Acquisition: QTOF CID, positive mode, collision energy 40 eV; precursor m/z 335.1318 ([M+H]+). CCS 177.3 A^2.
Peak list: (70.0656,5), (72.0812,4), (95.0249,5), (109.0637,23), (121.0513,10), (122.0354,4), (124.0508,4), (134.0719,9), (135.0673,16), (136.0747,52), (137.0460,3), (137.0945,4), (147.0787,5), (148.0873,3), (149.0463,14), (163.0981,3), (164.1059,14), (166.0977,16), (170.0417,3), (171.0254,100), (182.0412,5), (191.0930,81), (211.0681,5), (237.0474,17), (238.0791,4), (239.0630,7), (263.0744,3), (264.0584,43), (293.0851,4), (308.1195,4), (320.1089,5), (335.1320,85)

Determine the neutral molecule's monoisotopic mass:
334.1241
Determine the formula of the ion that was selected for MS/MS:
C16H17F2N4O2+
Suggest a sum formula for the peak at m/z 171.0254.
C8H5F2O2+
What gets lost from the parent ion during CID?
C4H9N (pyrrolidine) to 264.0584
Elemental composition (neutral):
C16H16F2N4O2
Double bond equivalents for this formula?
10
Proper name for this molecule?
2,6-difluoro-4-methoxy-N-[4-(pyrrolidin-1-yl)pyrimidin-5-yl]benzamide
Give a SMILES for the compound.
COc1cc(F)c(C(=O)Nc2cncnc2N2CCCC2)c(F)c1
